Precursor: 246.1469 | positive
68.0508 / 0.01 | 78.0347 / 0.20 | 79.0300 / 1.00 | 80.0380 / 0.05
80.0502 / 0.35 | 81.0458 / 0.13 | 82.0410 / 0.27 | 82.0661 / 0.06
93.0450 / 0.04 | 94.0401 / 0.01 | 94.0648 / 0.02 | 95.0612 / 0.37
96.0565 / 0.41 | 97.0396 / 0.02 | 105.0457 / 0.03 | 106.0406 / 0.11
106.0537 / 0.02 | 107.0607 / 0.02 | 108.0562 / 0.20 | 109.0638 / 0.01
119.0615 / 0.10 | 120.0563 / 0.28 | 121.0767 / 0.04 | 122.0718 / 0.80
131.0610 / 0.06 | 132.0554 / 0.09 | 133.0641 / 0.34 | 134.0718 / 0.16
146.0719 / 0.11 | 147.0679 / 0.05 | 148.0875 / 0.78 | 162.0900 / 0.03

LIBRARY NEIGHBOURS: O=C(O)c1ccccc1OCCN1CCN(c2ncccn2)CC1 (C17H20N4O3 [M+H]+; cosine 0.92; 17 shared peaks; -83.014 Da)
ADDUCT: [M+H]+
NEUTRAL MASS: 245.1389
FORMULA: C11H15N7
PRECURSOR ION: C11H16N7+
SMILES: n1c[nH]nc1CN1CCN(c2ncccn2)CC1
INSTRUMENT: Bruker timsTOF Pro 2
COLLISION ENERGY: 60 eV
CCS: 156.2
